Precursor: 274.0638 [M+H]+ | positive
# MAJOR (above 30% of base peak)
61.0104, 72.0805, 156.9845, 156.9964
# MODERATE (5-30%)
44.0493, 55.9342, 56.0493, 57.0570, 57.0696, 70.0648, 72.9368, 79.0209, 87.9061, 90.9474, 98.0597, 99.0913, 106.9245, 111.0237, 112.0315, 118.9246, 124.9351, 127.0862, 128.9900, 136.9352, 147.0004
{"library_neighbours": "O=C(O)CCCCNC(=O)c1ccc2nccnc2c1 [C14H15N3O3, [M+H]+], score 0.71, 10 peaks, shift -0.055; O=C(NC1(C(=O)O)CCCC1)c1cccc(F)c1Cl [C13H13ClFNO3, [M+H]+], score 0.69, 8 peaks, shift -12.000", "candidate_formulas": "C12H13ClFNO3 (-1.0 ppm), C8H11F4N3OS (+2.3 ppm), C11H5F2N7 (-3.4 ppm), C13H8F5N (-4.3 ppm); 16 CHNOPSFCl formulas within 5 ppm", "formula": "C12H13ClFNO3", "instrument": "Orbitrap ID-X", "collision_energy": "NCE 60%"}
